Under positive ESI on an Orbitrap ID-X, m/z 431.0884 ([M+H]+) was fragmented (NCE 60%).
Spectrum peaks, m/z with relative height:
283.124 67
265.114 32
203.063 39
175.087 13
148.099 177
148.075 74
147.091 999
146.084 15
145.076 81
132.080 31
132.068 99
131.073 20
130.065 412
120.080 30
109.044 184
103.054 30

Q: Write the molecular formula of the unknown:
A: C21H19FN2O3S2
Q: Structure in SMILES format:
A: O=C(Cc1ccc(F)cc1)Nc1ccc2c(c1)N(S(=O)(=O)c1cccs1)CCC2
